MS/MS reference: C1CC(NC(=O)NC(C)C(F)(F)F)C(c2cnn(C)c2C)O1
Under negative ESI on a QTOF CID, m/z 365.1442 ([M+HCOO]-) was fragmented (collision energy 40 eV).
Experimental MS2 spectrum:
68.995,2%
92.031,100%
176.084,8%
206.092,7%
258.106,13%
279.126,4%
299.132,9%
